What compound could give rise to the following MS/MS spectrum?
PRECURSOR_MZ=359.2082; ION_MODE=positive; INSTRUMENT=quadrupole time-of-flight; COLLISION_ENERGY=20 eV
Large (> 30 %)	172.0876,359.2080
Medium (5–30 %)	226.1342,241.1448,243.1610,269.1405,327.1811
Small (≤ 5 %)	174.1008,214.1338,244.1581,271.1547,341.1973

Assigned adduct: [M+H]+. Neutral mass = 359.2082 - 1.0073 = 358.2009 Da.
10 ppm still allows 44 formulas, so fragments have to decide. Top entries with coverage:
C19H26N4O3 +1.2 ppm, 100%
C17H31N2O4P -3.4 ppm, 100%
C18H31ClN2O3 -3.9 ppm, 100%
C15H22N10O +8.7 ppm, 100%
Candidates C19H26N4O3 and C15H22N10O share identical fragment coverage; final call C19H26N4O3 (+1.2 ppm, RDBE 9).
Breaking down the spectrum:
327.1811 C18H23N4O2+, loss of methanol (CH4O)
269.1405 C15H17N4O+, loss of C4H10O2
243.1610 C14H19N4+, loss of C5H8O3
241.1448 C14H17N4+, loss of C5H10O3
226.1342 C14H16N3+, loss of C5H11NO3
172.0876 C10H10N3+, loss of C9H17NO3
In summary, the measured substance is COCC(C)(O)C(=O)N1Cc2cnn(-c3ccccn3)c2CC(C)(C)C1, of composition C19H26N4O3.
